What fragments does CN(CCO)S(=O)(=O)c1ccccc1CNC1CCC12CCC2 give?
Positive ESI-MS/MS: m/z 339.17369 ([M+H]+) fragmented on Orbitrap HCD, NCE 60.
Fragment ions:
+++, over 30%	67.05423 [C5H7+]; 55.05429 [C4H7+]
++, 5 to 30%	95.08555 [C7H11+]; 93.06991 [C7H9+]; 58.06518 [C3H8N+]; 152.01654 [C7H6NOS+]; 76.07570 [C3H10NO+]; 91.05425 [C7H7+]; 65.03861 [C5H5+]; 109.01070 [C6H5S+]
+, up to 5%	95.04923; 53.03865 [C4H5+]
